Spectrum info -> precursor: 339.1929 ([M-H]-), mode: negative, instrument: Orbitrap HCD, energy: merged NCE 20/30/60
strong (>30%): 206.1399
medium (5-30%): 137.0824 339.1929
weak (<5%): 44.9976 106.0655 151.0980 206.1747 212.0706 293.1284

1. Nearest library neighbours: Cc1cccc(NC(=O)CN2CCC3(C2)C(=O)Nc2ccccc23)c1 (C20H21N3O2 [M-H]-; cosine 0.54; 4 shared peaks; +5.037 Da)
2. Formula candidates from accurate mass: C10H28N8O3S (-1.0 ppm), C17H28N2O5 (+1.0 ppm), C18H24N6O (-2.9 ppm), C12H29ClN6O3 (+3.6 ppm), C10H26ClFN10 (-3.7 ppm); 18 CHNOPSFCl formulas within 5 ppm
3. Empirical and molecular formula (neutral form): C18H24N6O
4. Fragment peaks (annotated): 206.1399 C10H16N5-, 137.0824 C6H9N4-, 106.0655 C7H8N-
5. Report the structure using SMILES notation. Cc1cccc(NC(=O)N2CCN(c3cnnc(N(C)C)c3)CC2)c1
